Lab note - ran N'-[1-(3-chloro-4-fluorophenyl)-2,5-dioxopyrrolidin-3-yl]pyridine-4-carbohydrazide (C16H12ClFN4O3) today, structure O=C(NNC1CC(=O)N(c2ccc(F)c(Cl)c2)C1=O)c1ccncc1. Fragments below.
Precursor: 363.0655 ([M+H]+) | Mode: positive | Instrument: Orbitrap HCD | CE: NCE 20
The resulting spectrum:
mz,intensity,formula
363.0652,100,C16H13ClFN4O3+
137.0583,45,
123.0553,43,C6H7N2O+
138.0662,32,C6H8N3O+
121.0396,11,C6H5N2O+
190.0610,7,C9H8N3O2+
226.0067,4,C10H6ClFNO2+
106.0287,3,C6H4NO+
